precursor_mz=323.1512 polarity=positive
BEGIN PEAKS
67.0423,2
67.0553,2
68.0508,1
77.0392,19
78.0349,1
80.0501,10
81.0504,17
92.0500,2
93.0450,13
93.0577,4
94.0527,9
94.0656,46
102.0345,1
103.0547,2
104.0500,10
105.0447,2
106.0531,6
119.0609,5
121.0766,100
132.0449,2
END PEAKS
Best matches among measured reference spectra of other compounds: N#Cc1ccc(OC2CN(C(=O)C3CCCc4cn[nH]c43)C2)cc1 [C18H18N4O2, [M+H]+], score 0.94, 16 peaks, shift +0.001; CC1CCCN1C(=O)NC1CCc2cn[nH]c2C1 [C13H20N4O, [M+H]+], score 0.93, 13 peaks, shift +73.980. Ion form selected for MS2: [M+H]+. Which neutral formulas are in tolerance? C18H18N4O2 (+2.9 ppm), C10H19F5N4O2 (+3.4 ppm), C15H22ClF3N2 (+4.9 ppm), C15H24F2O3S (+7.8 ppm), C13H16F2N8 (-8.3 ppm); 38 CHNOPSFCl formulas within 10 ppm. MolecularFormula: C18H18N4O2. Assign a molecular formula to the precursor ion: C18H19N4O2+. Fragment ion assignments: 121.0766 C7H9N2+, 94.0656 C6H8N+, 77.0392 C6H5+. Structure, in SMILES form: N#Cc1ccc(OC2CN(C(=O)C3CCCc4[nH]ncc43)C2)cc1. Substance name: 4-{[1-(4,5,6,7-tetrahydro-1H-indazole-4-carbonyl)azetidin-3-yl]oxy}benzonitrile. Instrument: Bruker timsTOF Pro 2. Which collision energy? 60 eV. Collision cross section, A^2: 187.5.
